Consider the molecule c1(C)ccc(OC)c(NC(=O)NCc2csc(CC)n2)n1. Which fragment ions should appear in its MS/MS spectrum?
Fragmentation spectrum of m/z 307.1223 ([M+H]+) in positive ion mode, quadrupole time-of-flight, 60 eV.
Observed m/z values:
Peak m/z: 92.0503,150.0434,165.0662,126.0379,124.0643,70.9955,122.0486,94.0534,65.0391,107.0365,121.0397,79.0417,149.0359,123.0562
I(rel): 100,40,17,16,16,15,14,14,12,5,4,2,2,2
label: C6H6N+,C7H6N2O2+,C8H9N2O2+,C6H8NS+,C6H8N2O+,-,C6H6N2O+,C5H6N2+,-,-,C6H5N2O+,C5H5N+,C7H5N2O2+,C6H7N2O+
